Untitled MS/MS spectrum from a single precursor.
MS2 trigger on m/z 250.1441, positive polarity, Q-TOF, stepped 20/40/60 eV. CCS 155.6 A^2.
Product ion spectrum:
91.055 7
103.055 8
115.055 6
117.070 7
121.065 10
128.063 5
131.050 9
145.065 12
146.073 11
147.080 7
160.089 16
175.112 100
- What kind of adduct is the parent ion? [M+H]+
- Parent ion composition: C14H20NO3+
- Annotate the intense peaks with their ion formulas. 175.112 C12H15O+, 160.089 C11H12O+, 145.065 C10H9O+
- Loss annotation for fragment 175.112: C2H5NO2
- Best-fit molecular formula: C14H19NO3
- Functional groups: amide; alcohol; methoxy; benzene ring
- Best-matching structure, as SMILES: COc1ccc2c(c1)CCCC2CNC(=O)CO
